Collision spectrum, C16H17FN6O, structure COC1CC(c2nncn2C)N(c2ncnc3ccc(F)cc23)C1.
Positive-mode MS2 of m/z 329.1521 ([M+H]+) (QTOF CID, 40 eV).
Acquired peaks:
peaks = [(110.071, 0.24), (134.072, 0.32), (176.062, 0.29), (188.062, 0.98), (205.065, 0.56), (214.078, 0.49), (220.089, 1.00), (246.104, 0.21)]
